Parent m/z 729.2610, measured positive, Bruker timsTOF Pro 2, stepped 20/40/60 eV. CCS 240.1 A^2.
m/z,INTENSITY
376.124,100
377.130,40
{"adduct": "[2M+Na]+", "formula": "C17H18F3N3O2", "rdbe": "9"}
